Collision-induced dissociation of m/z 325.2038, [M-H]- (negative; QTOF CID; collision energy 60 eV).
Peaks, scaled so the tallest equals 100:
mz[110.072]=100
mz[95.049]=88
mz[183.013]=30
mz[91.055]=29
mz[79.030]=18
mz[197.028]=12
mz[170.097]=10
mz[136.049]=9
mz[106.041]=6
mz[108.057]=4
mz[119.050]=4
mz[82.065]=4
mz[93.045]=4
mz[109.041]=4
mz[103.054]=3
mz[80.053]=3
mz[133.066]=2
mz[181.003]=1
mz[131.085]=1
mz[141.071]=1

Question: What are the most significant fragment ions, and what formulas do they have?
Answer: 170.097 C12H12N-; 119.050 C8H7O-; 110.072 C5H8N3-; 108.057 C5H6N3-; 106.041 C5H4N3-; 95.049 C6H7O-; 91.055 C7H7-; 79.030 C4H3N2-
Question: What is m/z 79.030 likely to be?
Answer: C4H3N2-
Question: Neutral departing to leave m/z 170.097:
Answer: C7H13N3O
Question: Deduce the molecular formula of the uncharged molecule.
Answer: C19H26N4O
Question: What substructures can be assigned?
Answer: urea; benzene ring; piperidine; pyrazole
Question: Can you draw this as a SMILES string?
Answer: c1ccccc1C1CN(C(=O)Nc2c(C)cnn2C)CCC1(C)C
